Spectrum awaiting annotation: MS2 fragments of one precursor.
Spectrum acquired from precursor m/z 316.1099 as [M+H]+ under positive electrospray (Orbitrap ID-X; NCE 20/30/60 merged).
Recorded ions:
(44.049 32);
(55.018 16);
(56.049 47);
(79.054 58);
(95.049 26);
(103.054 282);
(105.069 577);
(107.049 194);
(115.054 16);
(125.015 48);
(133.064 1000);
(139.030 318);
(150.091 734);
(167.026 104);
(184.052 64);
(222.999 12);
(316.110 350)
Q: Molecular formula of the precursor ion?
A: C18H19ClNO2+
Q: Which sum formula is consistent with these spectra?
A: C18H18ClNO2
Q: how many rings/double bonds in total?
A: 10
Q: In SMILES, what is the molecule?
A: O=C(CCc1cccc(Cl)c1)NCC1COc2ccccc21
